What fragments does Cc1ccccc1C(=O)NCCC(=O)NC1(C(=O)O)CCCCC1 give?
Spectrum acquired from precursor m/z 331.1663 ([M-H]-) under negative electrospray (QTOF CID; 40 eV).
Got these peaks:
strong (>30%): 142.088
medium (5-30%): 134.062 140.108 152.109 196.099
weak (<5%): 150.094
